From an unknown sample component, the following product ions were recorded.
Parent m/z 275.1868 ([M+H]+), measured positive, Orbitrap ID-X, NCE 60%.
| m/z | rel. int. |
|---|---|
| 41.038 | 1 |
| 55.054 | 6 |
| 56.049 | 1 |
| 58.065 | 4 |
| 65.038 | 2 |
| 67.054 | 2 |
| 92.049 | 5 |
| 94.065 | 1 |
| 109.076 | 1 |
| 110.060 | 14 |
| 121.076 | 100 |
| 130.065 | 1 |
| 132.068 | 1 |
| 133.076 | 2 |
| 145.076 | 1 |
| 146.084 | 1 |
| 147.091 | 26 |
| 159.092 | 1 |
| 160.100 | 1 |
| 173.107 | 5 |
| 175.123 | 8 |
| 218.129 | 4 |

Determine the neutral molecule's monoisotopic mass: 274.1794. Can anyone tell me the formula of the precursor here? C15H23N4O+. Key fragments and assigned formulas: 147.091 C9H11N2+; 121.076 C7H9N2+; 110.060 C6H8NO+. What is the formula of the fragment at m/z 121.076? C7H9N2+. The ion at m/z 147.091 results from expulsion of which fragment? C6H12N2O. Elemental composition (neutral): C15H22N4O. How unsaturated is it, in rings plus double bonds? 7. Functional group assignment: aniline nitrogen; urea; pyridine; piperidine. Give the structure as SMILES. Cc1cccc(N2CCC(NC(=O)NC3CC3)CC2)n1.
